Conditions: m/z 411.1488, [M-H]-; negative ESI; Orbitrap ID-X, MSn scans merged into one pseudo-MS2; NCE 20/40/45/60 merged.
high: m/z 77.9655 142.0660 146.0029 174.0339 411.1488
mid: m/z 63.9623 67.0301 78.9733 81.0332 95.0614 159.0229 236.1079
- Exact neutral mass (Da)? 412.1569
- Formula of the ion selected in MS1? C21H23N4O3S-
- Major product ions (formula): 174.0339 C5H8N3O2S-; 146.0029 C3H4N3O2S-; 142.0660 C10H8N-; 95.0614 C5H7N2-; 77.9655 NO2S-
- What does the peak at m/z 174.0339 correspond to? C5H8N3O2S-
- Neutral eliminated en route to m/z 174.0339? C16H15NO
- Candidate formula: C21H24N4O3S
- Total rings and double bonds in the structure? 12
- Substructures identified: amide, sulfonamide, benzene ring, piperidine, imidazole
- Give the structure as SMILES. CCn1cnc(S(=O)(=O)N2CCC(C(=O)Nc3cccc4ccccc34)CC2)c1
- What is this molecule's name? 1-[(1-ETHYL-1H-IMIDAZOL-4-YL)SULFONYL]-N-(NAPHTHALEN-1-YL)PIPERIDINE-4-CARBOXAMIDE
